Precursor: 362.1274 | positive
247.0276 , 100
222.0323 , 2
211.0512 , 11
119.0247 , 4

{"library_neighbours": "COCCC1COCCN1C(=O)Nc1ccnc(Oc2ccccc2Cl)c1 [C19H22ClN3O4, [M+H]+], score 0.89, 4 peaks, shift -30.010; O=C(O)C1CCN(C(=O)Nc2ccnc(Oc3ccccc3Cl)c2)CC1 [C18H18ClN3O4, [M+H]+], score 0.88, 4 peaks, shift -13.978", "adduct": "[M+H]+", "formula": "C18H20ClN3O3", "precursor_ion": "C18H21ClN3O3+", "smiles": "CC1CN(C(=O)Nc2ccnc(Oc3ccccc3Cl)c2)CC(C)O1", "instrument": "Bruker timsTOF Pro 2", "collision_energy": "40 eV", "ccs": "189.6"}
